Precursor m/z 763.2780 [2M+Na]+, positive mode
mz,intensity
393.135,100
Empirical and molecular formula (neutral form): C19H19FN4O3. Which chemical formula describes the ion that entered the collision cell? C38H38F2N8NaO6+. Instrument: Bruker timsTOF Pro 2. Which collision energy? 60 eV. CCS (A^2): 269.1.
